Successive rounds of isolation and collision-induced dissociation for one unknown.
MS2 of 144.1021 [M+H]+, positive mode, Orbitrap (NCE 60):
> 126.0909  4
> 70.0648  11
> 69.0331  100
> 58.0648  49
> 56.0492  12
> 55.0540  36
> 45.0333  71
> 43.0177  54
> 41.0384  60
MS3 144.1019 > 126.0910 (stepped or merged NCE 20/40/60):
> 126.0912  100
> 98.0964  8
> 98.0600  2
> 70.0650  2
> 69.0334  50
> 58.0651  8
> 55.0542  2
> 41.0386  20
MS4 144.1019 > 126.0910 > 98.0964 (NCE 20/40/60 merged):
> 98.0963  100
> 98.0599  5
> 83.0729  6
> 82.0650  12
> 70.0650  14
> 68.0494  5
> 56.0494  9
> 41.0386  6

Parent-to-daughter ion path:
C7H14NO2+ -(H2O)-> C7H12NO+ -(CO)-> C6H12N+
formula: C7H13NO2
smiles: CCC1NCCC1C(=O)O
